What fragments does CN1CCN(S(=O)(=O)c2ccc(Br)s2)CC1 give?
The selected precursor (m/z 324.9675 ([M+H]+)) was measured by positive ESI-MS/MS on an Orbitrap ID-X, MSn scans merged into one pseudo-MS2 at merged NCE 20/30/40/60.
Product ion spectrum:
56.0494:8[C3H6N+] 58.0649:100[C3H8N+] 70.0649:3[C4H8N+] 97.0759:3[C5H9N2+] 99.0915:26[C5H11N2+] 100.0993:45[C5H12N2+] 163.0535:9[C5H11N2O2S+] 324.9672:81[C9H14BrN2O2S2+]
